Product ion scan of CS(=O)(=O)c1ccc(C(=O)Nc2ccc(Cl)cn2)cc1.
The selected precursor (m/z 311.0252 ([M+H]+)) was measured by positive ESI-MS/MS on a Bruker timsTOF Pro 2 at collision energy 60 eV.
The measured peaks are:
65.039	20
76.018	71	C5H2N+
92.026	30
93.033	86
104.026	26
111.995	87	C5H3ClN+
121.029	100
